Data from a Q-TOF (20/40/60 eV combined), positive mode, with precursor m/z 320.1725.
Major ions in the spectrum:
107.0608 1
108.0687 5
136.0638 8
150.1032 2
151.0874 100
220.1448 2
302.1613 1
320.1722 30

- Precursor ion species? [M+H]+
- For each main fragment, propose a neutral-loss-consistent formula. 151.0874 C8H11N2O+; 108.0687 C6H8N2+
- Give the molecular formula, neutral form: C15H21N5O3
- Detected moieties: amide, pyrazole
- Predicted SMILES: CC(C)c1cc(C(=O)NC2COCC2Oc2cn[nH]c2)nn1C
